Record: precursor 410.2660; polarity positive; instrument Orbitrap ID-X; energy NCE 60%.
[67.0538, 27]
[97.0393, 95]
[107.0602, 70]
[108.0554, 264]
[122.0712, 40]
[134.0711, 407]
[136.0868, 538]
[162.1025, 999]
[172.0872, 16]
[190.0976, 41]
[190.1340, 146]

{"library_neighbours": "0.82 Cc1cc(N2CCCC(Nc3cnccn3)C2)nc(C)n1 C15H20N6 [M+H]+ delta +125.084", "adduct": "[M+H]+", "formula": "C22H31N7O", "fragments": "190.1340 C11H16N3+; 190.0976 C10H12N3O+; 162.1025 C9H12N3+; 136.0868 C7H10N3+; 134.0711 C7H8N3+; 122.0712 C6H8N3+; 108.0554 C5H6N3+; 107.0602 C6H7N2+", "smiles": "Cc1cc(N2CCC(N(C)C(=O)C3CCCN(c4ncccn4)C3)CC2)nc(C)n1"}
